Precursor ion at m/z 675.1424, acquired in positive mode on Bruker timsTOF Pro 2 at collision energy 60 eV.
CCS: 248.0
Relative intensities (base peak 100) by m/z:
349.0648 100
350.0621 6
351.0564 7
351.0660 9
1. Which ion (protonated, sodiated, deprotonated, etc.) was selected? [2M+Na]+
2. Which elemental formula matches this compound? C14H18N2O3S2
3. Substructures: methoxy, aniline nitrogen, sulfonamide, benzene ring, thiophene
4. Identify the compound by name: 2-methoxy-N,N-dimethyl-4-{[(thiophen-2-yl)methyl]amino}benzene-1-sulfonamide
5. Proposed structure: COc1cc(NCc2cccs2)ccc1S(=O)(=O)N(C)C
